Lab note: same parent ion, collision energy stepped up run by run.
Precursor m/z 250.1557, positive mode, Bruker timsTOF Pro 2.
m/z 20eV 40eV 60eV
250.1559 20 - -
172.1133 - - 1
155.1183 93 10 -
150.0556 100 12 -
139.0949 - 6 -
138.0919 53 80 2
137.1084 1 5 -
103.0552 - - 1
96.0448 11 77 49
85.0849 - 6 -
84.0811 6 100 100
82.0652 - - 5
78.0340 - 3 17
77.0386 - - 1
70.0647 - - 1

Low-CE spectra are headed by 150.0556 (C8H8NO2+); high-CE spectra are headed by 84.0811 (C5H10N+).
Q: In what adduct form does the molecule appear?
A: [M+H]+
Q: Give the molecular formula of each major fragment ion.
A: 155.1183 C8H15N2O+; 150.0556 C8H8NO2+; 138.0919 C8H12NO+; 96.0448 C5H6NO+; 84.0811 C5H10N+; 78.0340 C5H4N+
Q: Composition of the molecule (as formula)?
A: C13H19N3O2
Q: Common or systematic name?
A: 1-[3-(3-aminopiperidin-1-yl)-3-oxopropyl]-1,2-dihydropyridin-2-one
Q: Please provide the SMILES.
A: NC1CCCN(C(=O)CCn2ccccc2=O)C1
